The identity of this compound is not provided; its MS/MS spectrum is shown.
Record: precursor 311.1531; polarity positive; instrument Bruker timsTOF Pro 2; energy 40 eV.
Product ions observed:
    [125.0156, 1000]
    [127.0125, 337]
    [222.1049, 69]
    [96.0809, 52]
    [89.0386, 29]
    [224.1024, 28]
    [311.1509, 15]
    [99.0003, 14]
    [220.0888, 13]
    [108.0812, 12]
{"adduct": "[M+H]+", "neutral_mass": "310.1448", "precursor_ion": "C16H24ClN2O2+", "fragments": "222.1049 C13H17ClN+; 125.0156 C7H6Cl+; 96.0809 C6H10N+", "diagnostic_ions": "125.0156 = chlorobenzyl", "formula": "C16H23ClN2O2", "smiles": "COCC(=O)NCC1CCN(Cc2ccccc2Cl)CC1", "name": "N-({1-[(2-chlorophenyl)methyl]piperidin-4-yl}methyl)-2-methoxyacetamide"}
